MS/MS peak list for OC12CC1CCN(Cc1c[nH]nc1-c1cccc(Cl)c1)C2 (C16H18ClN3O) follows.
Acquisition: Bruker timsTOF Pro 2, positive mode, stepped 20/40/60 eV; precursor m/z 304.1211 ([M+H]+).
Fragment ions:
over 30%	114.092 191.037
5 to 30%	128.051 129.057 137.016 155.061 156.068 164.027 174.011 304.122
up to 5%	101.039 102.047 111.000 150.011 151.018
